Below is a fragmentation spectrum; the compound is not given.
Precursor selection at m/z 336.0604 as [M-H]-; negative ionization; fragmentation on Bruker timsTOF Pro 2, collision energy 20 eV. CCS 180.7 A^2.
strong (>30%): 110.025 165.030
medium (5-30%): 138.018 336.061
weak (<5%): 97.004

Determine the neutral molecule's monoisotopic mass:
337.0674
Formula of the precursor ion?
C15H9F3N3O3-
Give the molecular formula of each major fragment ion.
110.025 C5H4NO2-
Determine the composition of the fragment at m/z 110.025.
C5H4NO2-
Precursor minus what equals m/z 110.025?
C10H5F3N2O
Molecular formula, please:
C15H10F3N3O3
Unsaturation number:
11
Structural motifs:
amide, benzene ring, furan, trifluoromethyl
Elucidated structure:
O=C(NCc1nc(-c2cccc(C(F)(F)F)c2)no1)c1ccco1
